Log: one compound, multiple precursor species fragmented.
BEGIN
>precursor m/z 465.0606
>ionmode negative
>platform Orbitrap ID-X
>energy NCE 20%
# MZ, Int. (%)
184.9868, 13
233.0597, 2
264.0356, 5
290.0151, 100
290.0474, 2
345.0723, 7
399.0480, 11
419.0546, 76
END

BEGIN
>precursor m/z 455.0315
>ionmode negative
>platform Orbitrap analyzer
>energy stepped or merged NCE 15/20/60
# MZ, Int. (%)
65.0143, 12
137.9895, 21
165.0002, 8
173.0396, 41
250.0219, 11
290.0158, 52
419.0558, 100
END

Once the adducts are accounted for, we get 420.0624 from 465.0606 as [M+HCOO]-; 420.0621 from 455.0315 as [M+Cl]-.
1. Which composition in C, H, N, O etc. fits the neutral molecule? C19H15ClF2N4OS
2. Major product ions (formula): from the [M+HCOO]- precursor, 419.0546 C19H14ClF2N4OS-, 399.0480 C19H13ClFN4OS-
3. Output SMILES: O=C(CSc1cc(NCc2ccc(Cl)cc2)ncn1)Nc1cc(F)ccc1F
